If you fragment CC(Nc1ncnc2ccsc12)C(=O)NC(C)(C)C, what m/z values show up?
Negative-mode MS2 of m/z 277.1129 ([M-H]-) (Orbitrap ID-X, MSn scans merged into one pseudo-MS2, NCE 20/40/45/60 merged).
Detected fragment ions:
# high, > 30 %
277.1129 [C13H17N4OS-]; 150.0130 [C6H4N3S-]; 135.0022 [C6H3N2S-]; 66.0097
# mid, 5–30 %
204.0235 [C9H6N3OS-]; 178.0444 [C8H8N3S-]; 176.0287 [C8H6N3S-]; 149.0178 [C7H5N2S-]; 123.0024; 107.9914; 81.9757; 80.9804; 56.9803
# low, ≤ 5 %
118.0412; 83.9913
